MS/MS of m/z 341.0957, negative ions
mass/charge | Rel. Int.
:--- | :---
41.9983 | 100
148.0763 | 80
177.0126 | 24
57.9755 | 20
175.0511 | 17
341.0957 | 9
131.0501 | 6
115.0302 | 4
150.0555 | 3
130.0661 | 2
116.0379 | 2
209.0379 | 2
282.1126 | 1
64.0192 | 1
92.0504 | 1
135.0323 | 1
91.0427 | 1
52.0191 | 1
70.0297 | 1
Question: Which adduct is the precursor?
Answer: [M-H]-
Question: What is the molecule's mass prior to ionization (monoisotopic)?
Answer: 342.1038
Question: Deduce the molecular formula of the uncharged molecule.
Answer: C18H18N2O3S
Question: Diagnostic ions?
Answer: 41.9983 = cyanate
Question: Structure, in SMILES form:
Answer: COC(=O)c1ccccc1NC(=S)NC(=O)CCc1ccccc1
Question: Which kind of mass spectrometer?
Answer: Orbitrap ID-X, MSn scans merged into one pseudo-MS2
Question: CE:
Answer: merged NCE 15/20/30/40/60
